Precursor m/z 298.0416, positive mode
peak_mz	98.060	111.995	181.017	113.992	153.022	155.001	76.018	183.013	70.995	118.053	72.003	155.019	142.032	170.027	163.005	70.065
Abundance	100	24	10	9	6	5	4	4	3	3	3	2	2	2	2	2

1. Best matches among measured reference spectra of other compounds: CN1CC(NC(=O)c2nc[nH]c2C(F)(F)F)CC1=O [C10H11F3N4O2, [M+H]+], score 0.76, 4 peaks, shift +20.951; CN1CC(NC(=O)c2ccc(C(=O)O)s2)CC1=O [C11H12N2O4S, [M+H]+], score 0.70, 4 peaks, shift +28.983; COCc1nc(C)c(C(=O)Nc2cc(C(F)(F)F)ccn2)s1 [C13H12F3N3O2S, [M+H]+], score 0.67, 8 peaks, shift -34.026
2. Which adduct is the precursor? [M+H]+
3. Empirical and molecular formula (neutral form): C12H12ClN3O2S
4. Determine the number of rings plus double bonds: 8
5. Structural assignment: Clc1cccnc1NC(=O)c1sc(COC)nc1C
6. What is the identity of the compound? N-(3-chloropyridin-2-yl)-2-(methoxymethyl)-4-methyl-1,3-thiazole-5-carboxamide
7. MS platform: Bruker timsTOF Pro 2
8. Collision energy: 60 eV
9. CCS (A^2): 163.6
